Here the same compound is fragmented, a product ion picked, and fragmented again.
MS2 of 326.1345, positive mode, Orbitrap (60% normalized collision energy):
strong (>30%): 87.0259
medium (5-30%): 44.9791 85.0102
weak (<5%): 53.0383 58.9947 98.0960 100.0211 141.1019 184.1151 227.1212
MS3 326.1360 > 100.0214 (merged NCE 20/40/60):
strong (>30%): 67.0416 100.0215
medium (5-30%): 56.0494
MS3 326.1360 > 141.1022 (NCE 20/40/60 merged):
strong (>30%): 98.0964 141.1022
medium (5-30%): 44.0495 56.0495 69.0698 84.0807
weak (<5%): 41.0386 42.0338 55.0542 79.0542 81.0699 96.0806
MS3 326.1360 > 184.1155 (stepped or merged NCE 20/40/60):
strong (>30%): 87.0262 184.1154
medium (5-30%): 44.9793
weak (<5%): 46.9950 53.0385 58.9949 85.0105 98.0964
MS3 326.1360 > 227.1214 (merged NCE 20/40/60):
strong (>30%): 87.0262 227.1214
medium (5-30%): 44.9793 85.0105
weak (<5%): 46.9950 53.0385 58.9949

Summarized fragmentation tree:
C15H24N3OS2+ -(C11H18N2OS)-> C4H6NS+
C15H24N3OS2+ -(C8H11NS2)-> C7H13N2O+
C15H24N3OS2+ -(C5H6N2OS)-> C10H18NS+
C15H24N3OS2+ -(C4H5NS)-> C11H19N2OS+
adduct	[M+H]+
formula	C15H23N3OS2
smiles	N(C(=O)NCC1CCN(C2CCSC2)CC1)c1cccs1
